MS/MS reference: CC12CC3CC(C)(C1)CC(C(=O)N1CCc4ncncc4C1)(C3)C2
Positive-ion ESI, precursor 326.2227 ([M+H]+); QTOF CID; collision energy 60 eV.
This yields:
77.0388 5
79.0547 8
80.0494 2
81.0704 7
91.0549 32
93.0705 17
95.0864 9
105.0707 12
107.0864 100 C8H11+
119.0613 2 C7H7N2+
121.1022 14 C9H13+
135.1176 5 C10H15+
163.1492 21 C12H19+
